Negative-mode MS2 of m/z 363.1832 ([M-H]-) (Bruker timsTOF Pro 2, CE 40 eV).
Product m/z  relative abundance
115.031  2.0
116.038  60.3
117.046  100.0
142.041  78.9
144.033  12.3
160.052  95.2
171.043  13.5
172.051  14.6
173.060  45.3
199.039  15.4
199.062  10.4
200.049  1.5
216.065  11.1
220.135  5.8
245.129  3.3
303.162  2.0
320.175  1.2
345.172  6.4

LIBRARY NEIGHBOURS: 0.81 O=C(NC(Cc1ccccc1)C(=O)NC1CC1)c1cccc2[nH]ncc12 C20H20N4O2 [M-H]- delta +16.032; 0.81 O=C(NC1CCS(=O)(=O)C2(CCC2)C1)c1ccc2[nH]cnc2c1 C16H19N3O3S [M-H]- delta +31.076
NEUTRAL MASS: 364.1899
FORMULA: C21H24N4O2
FRAGMENTS: 199.039 C10H5N3O2-; 160.052 C8H6N3O-; 142.041 C8H4N3-; 117.046 C7H5N2-; 116.038 C7H4N2-
SMILES: CCCc1ccc(C(C)N(CC(N)=O)C(=O)c2ccc3cc[nH]c3n2)cc1
